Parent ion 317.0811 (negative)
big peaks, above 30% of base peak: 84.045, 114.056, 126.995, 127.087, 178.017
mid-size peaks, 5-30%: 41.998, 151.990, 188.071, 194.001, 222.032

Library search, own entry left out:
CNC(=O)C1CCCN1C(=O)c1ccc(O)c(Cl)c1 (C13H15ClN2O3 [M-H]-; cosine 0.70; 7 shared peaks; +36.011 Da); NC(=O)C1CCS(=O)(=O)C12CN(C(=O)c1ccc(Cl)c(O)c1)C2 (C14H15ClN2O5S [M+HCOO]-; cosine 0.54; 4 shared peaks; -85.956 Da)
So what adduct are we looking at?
[M-H]-
Suggest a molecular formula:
C15H15ClN4O2
Instrument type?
Orbitrap ID-X
Collision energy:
NCE 60
